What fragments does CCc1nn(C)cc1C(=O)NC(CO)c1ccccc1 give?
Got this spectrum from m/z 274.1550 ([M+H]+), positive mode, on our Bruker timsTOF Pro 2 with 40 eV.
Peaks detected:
(77.0390 12.1); (79.0544 8.3); (82.0290 25.0); (83.0606 17.2); (103.0551 65.2); (109.0769 15.9); (111.0923 27.0); (121.0655 6.9); (123.0560 6.9); (137.0718 100.0); (154.0983 8.7)
CCS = 172.6
